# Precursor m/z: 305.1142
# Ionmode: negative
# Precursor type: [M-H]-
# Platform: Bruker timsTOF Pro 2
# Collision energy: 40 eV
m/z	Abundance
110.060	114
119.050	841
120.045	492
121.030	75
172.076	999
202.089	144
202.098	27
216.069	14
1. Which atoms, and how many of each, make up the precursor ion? C15H17N2O5-
2. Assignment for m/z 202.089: C12H12NO2-
3. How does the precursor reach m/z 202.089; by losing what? C3H5NO3
4. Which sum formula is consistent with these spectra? C15H18N2O5
5. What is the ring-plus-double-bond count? 8
6. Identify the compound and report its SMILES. O=C(O)c1ccc(C(=O)NC2(CC(N)=O)CCOCC2)cc1
7. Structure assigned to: 4-{[4-(carbamoylmethyl)oxan-4-yl]carbamoyl}benzoic acid
